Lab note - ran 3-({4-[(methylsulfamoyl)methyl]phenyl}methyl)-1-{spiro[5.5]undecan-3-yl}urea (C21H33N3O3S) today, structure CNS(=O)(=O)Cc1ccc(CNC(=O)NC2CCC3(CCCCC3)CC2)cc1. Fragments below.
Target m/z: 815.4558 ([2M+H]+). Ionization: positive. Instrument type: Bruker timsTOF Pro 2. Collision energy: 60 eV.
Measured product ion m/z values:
peakList = {120.0818: 23, 146.0603: 3, 163.0876: 18, 166.1598: 3, 168.1755: 5, 313.2286: 100}
